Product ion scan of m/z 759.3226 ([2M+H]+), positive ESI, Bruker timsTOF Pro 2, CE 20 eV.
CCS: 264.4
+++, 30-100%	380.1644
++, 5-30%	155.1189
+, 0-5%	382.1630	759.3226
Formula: C18H25N3O4S
Fragments: 155.1189 C8H15N2O+
Smiles: CCS(=O)(=O)c1cccc(CNC(=O)NC2CCN(C3CCC3)C2=O)c1
